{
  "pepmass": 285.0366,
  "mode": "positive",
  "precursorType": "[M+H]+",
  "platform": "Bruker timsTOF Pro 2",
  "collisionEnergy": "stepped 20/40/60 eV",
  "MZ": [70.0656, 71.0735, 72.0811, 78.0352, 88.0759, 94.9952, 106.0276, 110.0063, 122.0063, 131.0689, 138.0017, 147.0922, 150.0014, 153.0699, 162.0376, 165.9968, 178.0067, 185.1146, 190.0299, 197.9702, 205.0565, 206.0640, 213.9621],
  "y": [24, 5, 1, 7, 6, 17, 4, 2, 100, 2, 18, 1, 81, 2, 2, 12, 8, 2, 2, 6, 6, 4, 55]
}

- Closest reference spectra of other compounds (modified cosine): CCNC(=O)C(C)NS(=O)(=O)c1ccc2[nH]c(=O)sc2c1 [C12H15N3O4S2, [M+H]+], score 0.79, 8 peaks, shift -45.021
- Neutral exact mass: 284.0289
- Which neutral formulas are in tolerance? C11H12N2O3S2 (+1.4 ppm), C8H13O9P (-1.4 ppm), C6H13ClN6OS2 (+4.4 ppm), C10H8N2O8 (+4.4 ppm), C8H11ClF2N4OS (-6.0 ppm); 60 CHNOPSFCl formulas within 10 ppm
- Neutral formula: C11H12N2O3S2
- What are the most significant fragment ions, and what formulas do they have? 213.9621 C7H4NO3S2+, 197.9702 C7H4NO2S2+, 150.0014 C7H4NOS+, 122.0063 C6H4NS+, 70.0656 C4H8N+
- In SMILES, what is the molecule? [nH]1c(=O)sc2cc(S(=O)(=O)NC3(C)CC3)ccc12
